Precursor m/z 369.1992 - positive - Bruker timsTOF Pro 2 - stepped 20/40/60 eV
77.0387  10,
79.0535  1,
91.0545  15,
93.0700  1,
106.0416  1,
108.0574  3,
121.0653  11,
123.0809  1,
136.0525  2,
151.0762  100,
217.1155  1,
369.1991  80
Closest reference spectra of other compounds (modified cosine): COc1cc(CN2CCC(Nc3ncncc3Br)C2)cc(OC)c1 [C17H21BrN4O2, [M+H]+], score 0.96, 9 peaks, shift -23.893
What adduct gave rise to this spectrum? [M+H]+
Formula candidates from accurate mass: C14H32N4O3S2 (+0.9 ppm), C19H26F2N2O3 (+2.1 ppm), C17H28F4N2S (+2.7 ppm), C14H25ClN10 (-8.9 ppm); 53 CHNOPSFCl formulas within 10 ppm
Write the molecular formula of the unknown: C19H26F2N2O3
What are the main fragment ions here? 121.0653 C8H9O+; 91.0545 C7H7+; 77.0387 C6H5+
In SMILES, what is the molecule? COc1cc(CN2CCC(NC(=O)C3CCC(F)(F)C3)C2)cc(OC)c1
